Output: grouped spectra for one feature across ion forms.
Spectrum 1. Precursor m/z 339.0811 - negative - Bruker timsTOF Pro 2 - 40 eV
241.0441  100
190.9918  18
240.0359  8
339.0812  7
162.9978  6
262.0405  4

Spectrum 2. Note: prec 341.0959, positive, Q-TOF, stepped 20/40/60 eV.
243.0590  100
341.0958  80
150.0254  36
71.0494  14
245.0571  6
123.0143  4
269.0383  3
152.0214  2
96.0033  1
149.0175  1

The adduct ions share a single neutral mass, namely 340.0884 from 339.0811 as [M-H]-; 340.0886 from 341.0959 as [M+H]+.
formula	C18H16N2O3S
fragments	from the [M-H]- precursor, 262.0405 C12H10N2O3S-, 241.0441 C13H9N2OS-, 240.0359 C13H8N2OS-, 190.9918 C8H3N2O2S-, 162.9978 C7H3N2OS-
smiles	O=C(Nc1nc2ccc(Oc3ccccc3)cc2s1)C1CCCO1
